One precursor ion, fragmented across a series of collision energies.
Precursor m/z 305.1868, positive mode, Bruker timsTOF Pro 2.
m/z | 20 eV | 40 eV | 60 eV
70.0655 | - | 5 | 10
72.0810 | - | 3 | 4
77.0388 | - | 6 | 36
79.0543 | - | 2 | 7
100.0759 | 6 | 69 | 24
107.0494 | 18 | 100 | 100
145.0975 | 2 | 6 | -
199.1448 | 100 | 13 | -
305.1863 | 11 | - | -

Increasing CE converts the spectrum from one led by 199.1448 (C10H19N2O2+) to one led by 107.0494 (C7H7O+).
adduct	[M+H]+
fragments	199.1448 C10H19N2O2+; 107.0494 C7H7O+; 100.0759 C5H10NO+; 77.0388 C6H5+
formula	C17H24N2O3
smiles	CN1CCOC(C(=O)N(Cc2ccc(O)cc2)CC2CC2)C1
name	N-(cyclopropylmethyl)-N-[(4-hydroxyphenyl)methyl]-4-methylmorpholine-2-carboxamide
